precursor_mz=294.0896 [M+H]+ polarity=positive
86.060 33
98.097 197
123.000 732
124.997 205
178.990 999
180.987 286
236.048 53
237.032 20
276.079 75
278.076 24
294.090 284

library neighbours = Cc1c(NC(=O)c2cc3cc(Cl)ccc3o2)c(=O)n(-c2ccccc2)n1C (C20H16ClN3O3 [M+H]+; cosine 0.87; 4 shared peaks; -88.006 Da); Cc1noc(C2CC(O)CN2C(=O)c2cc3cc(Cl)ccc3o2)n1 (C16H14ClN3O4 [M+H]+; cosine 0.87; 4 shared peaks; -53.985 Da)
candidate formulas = C6H18ClFN5O3P (+1.2 ppm), C15H16ClNO3 (+1.5 ppm), C8H10F3N7O2 (-8.5 ppm), C18H12FNO2 (-9.8 ppm); 42 CHNOPSFCl formulas within 10 ppm
formula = C15H16ClNO3
fragments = 276.079 C15H15ClNO2+; 236.048 C12H11ClNO2+; 178.990 C9H4ClO2+; 123.000 C7H4Cl+; 98.097 C6H12N+
groups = amide, benzene ring, morpholine, furan, aryl chloride
smiles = CC1CN(C(=O)c2cc3cc(Cl)ccc3o2)CC(C)O1
instrument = Bruker timsTOF Pro 2
collision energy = stepped 20/40/60 eV
ccs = 167.2
